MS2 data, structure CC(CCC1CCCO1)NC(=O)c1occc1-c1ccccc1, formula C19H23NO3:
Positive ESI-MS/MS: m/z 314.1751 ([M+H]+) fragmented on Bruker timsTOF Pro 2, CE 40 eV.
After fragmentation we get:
No.,m/z,rel. int.,assignment
1,67.0546,43,C5H7+
2,71.0492,61,C4H7O+
3,81.0698,24,C6H9+
4,109.1011,41,C8H13+
5,115.0546,107,C9H7+
6,143.0499,53,C10H7O+
7,171.0448,999,C11H7O2+
8,188.0714,83,C11H10NO2+
CCS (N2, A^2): 173.3
